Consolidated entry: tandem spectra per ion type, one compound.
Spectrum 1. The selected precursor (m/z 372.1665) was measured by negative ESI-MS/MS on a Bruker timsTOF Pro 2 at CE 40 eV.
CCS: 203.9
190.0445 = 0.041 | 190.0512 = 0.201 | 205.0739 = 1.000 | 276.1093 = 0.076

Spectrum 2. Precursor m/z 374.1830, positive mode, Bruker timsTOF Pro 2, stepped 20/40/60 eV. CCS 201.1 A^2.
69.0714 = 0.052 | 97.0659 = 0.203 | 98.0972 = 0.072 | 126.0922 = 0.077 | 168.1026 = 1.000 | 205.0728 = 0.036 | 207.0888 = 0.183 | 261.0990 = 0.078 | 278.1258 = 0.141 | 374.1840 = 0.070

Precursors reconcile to 373.1738 from 372.1665 as [M-H]-; 373.1757 from 374.1830 as [M+H]+.
Q: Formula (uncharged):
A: C18H23N5O4
Q: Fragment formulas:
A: from the [M+H]+ precursor, 278.1258 C12H16N5O3+, 261.0990 C12H13N4O3+, 207.0888 C9H11N4O2+, 168.1026 C9H14NO2+, 97.0659 C6H9O+
Q: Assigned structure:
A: Cn1c(=O)c2cc(NC(=O)CCNC(=O)C3CCCC3)cnc2n(C)c1=O
